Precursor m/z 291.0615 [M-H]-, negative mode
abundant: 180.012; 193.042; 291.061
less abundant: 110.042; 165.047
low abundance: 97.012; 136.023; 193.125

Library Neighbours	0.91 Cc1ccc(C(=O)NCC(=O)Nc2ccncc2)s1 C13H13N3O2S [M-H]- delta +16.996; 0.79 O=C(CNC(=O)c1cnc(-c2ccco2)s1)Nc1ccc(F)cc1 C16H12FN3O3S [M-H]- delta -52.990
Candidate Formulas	C14H13FN2O2S (+2.1 ppm), C12H18FO3PS (-3.6 ppm), C14H16N2OS2 (-5.6 ppm), C8H16Cl2F2N4O (+6.3 ppm), C7H16ClF2N4O2P (+7.0 ppm); 54 CHNOPSFCl formulas within 10 ppm
Formula	C14H13FN2O2S
Smiles	Cc1ccc(C(=O)NCC(=O)Nc2cccc(F)c2)s1
Instrument	Bruker timsTOF Pro 2
Collision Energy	20 eV
Ccs	169.8
